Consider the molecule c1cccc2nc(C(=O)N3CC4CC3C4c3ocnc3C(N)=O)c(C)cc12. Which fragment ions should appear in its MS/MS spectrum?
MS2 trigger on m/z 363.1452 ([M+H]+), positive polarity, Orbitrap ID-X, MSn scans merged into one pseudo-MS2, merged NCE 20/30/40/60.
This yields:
51.0229 : 0.09 = C4H3+
63.0229 : 0.18 = C5H3+
65.0385 : 0.16 = C5H5+
89.0385 : 0.28
93.0334 : 0.06 = C6H5O+
104.0493 : 0.17 = C7H6N+
115.0542 : 1.00
116.0494 : 0.25 = C8H6N+
140.0494 : 0.17 = C10H6N+
142.0651 : 0.84 = C10H8N+
151.0501 : 0.09 = C7H7N2O2+
160.0392 : 0.14 = C9H6NO2+
160.0756 : 0.61
178.0498 : 0.14
188.0705 : 0.10
199.0864 : 0.19 = C12H11N2O+
